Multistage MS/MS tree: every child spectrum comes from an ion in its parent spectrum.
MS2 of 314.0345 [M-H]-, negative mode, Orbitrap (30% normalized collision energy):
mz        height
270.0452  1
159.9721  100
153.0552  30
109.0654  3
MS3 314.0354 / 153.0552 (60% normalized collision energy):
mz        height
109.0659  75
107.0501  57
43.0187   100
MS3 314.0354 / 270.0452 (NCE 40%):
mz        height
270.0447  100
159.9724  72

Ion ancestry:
C14H14Cl2NO3-, minus C6H5Cl2N gives C8H9O3-
C14H14Cl2NO3-, minus CO2 gives C13H14Cl2NO-
1. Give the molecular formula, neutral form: C14H15Cl2NO3
2. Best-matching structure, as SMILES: O=C(O)C1CCCCC1C(=O)Nc1cc(Cl)cc(Cl)c1
3. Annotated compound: (1R,2S)-VU0155041
